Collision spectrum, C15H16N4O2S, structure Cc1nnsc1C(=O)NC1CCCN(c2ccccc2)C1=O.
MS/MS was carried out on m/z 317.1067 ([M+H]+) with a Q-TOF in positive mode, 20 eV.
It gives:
>30%: 217.098
5-30%: 98.990, 146.097, 189.103, 191.118, 233.075, 255.112, 289.102
Ion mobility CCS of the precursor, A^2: 175.2
